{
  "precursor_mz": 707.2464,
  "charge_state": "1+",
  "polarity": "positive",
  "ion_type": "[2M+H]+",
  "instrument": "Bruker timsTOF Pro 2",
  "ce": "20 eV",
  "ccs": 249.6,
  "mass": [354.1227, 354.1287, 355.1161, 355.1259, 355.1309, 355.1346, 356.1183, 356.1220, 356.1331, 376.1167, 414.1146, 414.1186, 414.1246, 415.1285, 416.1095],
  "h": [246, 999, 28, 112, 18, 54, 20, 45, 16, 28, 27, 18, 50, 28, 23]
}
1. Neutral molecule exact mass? 353.1187
2. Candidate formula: C16H17F2N3O4
